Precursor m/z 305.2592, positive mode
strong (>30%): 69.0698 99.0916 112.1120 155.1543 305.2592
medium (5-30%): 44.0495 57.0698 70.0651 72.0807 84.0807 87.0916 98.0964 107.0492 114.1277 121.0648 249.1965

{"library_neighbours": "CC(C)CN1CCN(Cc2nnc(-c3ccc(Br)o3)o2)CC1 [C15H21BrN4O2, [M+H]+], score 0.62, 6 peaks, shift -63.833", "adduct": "[M+H]+", "candidate_formulas": "C19H32N2O (+1.5 ppm), C16H33FN2O2 (-2.2 ppm), C17H37O2P (-3.9 ppm); 4 CHNOPSFCl formulas within 5 ppm", "formula": "C19H32N2O", "precursor_ion": "C19H33N2O+", "smiles": "CC(C)(C)c1ccccc1OCCCCCN1CCNCC1", "instrument": "Orbitrap ID-X", "collision_energy": "NCE 45%"}
